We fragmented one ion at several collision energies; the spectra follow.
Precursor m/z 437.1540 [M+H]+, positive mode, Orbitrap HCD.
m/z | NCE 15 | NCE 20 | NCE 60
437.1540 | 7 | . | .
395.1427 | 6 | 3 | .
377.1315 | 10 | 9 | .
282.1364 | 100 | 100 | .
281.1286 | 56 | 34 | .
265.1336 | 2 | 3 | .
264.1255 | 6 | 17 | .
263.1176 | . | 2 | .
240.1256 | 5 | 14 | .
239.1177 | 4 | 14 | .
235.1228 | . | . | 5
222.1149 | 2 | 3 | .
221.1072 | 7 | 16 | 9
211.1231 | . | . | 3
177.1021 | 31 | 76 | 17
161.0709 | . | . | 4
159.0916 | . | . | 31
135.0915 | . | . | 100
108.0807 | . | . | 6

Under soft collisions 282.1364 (C17H18N2O2+) leads; under hard collisions 135.0915 (C8H11N2+) leads.
FORMULA	C24H24N2O4S
SMILES	c1cccc(C(=O)CN(c2cc(C)ccc2NC(C)=O)S(=O)(=O)c2ccc(C)cc2)c1
